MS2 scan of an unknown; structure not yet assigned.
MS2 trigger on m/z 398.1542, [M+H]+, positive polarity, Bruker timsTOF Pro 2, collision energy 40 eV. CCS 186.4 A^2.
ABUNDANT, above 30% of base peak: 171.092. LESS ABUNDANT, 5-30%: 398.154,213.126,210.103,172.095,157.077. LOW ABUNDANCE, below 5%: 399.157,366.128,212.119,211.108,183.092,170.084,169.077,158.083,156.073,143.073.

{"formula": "C21H23N3O3S", "groups": "methoxy; aniline nitrogen; sulfonamide; benzene ring; pyridine; piperazine", "name": "4-{4-[3-(methoxymethyl)benzenesulfonyl]piperazin-1-yl}isoquinoline", "smiles": "COCc1cccc(S(=O)(=O)N2CCN(c3cncc4ccccc34)CC2)c1"}
